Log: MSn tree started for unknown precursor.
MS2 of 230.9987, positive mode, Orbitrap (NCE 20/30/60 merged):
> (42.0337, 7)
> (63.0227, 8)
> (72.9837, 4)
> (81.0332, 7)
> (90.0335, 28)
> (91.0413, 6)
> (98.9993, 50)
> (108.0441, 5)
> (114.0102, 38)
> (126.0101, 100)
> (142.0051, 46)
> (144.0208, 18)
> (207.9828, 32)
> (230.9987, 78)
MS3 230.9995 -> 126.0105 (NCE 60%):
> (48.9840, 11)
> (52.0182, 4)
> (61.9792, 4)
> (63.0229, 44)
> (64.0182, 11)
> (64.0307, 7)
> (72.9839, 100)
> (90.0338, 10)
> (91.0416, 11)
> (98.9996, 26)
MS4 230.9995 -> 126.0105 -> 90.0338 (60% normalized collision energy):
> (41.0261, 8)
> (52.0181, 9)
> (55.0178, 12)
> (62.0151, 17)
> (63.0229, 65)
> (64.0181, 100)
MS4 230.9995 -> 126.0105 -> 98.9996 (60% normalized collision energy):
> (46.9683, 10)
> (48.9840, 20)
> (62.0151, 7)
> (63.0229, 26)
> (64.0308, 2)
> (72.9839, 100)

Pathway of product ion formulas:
C8H8ClN2O2S+ -(C2H3NO2S)-> C6H5ClN+ -(ClH)-> C6H4N+
C8H8ClN2O2S+ -(C2H3NO2S)-> C6H5ClN+ -(CHN)-> C5H4Cl+
By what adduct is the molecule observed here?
[M+H]+
Proposed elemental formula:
C8H7ClN2O2S
Report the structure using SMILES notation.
CC1=NS(=O)(=O)c2cc(Cl)ccc2N1
Which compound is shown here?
diazoxide
